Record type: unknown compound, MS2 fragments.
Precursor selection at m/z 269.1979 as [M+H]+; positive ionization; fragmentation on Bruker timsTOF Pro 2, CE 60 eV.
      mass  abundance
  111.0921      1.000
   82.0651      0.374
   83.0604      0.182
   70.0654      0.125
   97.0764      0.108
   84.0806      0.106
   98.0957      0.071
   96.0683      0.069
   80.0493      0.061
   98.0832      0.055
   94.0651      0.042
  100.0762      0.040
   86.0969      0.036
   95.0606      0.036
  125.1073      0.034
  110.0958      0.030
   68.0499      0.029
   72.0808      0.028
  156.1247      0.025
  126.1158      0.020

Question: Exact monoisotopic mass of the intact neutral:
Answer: 268.1899
Question: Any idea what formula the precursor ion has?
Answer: C13H25N4O2+
Question: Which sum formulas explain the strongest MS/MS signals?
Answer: 111.0921 C6H11N2+; 98.0957 C6H12N+; 97.0764 C5H9N2+; 96.0683 C5H8N2+; 84.0806 C5H10N+; 82.0651 C5H8N+; 80.0493 C5H6N+; 70.0654 C4H8N+
Question: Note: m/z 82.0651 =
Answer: C5H8N+
Question: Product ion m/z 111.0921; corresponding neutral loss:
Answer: C7H14N2O2
Question: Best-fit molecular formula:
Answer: C13H24N4O2
Question: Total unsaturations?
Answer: 4
Question: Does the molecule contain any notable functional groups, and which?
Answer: alcohol; tertiary amine; piperazine
Question: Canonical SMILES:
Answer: CCC1CN(Cc2noc(C)n2)CCN1CC(C)O
